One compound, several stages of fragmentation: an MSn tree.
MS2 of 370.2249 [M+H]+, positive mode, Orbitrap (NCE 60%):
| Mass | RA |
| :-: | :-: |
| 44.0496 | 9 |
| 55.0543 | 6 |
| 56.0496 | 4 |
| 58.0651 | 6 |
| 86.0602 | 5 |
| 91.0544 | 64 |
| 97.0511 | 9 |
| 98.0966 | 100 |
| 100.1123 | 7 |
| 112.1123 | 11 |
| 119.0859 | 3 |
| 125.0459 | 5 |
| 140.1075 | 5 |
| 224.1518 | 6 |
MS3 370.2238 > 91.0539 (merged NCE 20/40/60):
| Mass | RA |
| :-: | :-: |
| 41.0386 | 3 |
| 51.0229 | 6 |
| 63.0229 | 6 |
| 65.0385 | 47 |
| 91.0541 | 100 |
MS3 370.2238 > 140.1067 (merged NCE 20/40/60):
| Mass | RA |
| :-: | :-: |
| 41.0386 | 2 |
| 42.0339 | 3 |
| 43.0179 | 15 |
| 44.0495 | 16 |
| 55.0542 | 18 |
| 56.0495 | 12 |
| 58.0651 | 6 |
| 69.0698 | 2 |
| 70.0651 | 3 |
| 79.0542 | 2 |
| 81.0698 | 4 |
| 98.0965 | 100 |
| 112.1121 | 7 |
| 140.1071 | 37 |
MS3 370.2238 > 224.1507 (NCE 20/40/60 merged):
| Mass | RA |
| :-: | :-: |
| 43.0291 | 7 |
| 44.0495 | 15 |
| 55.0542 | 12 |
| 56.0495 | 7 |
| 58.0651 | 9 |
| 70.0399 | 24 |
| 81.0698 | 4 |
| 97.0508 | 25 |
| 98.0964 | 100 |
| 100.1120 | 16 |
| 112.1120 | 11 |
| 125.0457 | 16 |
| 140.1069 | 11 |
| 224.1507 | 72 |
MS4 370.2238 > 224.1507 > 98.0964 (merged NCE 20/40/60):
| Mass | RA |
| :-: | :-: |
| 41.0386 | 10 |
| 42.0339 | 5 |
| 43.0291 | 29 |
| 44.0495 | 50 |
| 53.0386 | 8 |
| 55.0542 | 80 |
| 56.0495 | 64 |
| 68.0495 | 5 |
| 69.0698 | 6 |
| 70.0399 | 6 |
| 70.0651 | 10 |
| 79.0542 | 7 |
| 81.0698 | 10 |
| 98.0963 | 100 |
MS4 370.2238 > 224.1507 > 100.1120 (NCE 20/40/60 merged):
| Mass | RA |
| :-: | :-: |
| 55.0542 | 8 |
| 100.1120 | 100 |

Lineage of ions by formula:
C20H28N5O2+ -(C13H21N5O2)-> C7H7+
C20H28N5O2+ -(C12H14N4O)-> C8H14NO+
C20H28N5O2+ -(C10H10O)-> C10H18N5O+ -(C4H6N4O)-> C6H12N+
C20H28N5O2+ -(C10H10O)-> C10H18N5O+ -(C4H4N4O)-> C6H14N+
Which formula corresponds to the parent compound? C20H27N5O2. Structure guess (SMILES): CCC(C(=O)Nc1ncn(CC(=O)N2CCCCCC2)n1)c1ccccc1.
